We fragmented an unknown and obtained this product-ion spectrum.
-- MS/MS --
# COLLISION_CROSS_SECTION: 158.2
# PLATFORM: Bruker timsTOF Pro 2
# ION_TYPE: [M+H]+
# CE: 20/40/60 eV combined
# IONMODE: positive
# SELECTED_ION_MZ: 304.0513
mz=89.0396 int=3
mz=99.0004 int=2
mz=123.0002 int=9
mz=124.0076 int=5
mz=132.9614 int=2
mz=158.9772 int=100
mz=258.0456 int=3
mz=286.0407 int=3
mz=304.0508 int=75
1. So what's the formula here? C13H15Cl2NO3
2. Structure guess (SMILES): O=C(O)C1(O)CCCN(Cc2c(Cl)cccc2Cl)C1
